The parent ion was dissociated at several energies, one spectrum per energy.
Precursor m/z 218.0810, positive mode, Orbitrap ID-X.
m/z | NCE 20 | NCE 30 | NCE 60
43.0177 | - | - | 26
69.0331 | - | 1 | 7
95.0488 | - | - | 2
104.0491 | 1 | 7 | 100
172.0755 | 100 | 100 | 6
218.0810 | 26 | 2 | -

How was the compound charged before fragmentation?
[M+H]+
Determine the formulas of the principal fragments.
172.0755 C11H10NO+, 43.0177 C2H3O+
Top-ranked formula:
C12H11NO3
2D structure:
Cc1oc(-c2ccccc2)nc1CC(=O)O
